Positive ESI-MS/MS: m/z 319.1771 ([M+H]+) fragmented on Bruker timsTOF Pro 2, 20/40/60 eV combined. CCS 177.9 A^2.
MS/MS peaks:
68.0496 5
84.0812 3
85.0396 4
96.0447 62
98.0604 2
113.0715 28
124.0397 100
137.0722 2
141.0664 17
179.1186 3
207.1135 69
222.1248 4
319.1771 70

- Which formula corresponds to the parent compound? C16H22N4O3
- SMILES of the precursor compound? c1(C)nc(C)c(C(=O)NC2CCCC2Oc2cnn(CC)c2)o1
